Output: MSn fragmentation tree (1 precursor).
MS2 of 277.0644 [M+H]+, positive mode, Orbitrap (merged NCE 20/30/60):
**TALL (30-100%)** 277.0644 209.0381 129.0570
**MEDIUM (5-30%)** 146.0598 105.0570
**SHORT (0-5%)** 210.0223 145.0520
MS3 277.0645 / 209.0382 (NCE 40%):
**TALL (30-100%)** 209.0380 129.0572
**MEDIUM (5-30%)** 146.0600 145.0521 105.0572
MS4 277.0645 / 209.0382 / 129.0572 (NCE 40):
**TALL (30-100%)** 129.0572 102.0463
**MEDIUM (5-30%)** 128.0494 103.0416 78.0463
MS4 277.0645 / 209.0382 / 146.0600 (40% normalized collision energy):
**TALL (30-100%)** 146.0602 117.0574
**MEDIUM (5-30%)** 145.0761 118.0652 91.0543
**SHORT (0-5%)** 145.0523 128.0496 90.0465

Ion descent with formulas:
C13H13N2O3S+, minus C4H4O gives C9H9N2O2S+, minus H2NO2S gives C9H7N+
Formula: C13H12N2O3S
Smiles: O=C(NS(=O)(=O)c1cccc2ncccc12)C1CC1
